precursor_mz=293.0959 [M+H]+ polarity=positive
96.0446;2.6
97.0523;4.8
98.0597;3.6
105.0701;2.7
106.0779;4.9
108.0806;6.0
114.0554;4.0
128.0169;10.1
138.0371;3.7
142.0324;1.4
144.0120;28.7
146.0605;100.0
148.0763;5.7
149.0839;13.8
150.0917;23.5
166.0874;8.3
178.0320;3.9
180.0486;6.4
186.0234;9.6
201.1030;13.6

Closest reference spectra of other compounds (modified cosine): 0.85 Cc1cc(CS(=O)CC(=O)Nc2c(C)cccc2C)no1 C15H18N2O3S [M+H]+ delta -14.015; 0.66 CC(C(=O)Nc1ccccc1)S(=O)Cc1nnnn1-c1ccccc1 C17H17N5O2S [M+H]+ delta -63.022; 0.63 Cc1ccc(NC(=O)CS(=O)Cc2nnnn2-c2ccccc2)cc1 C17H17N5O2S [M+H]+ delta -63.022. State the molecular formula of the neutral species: C14H16N2O3S. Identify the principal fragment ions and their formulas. 150.0917 C9H12NO+; 149.0839 C9H11NO+; 146.0605 C9H8NO+; 144.0120 C5H6NO2S+; 128.0169 C5H6NOS+. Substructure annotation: amide; benzene ring. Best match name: 2-[(5-methyl-1,2-oxazol-3-yl)methanesulfinyl]-N-(4-methylphenyl)acetamide. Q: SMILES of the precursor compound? Cc1ccc(NC(=O)CS(=O)Cc2cc(C)on2)cc1. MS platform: Bruker timsTOF Pro 2. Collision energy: 20 eV. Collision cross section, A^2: 164.1.
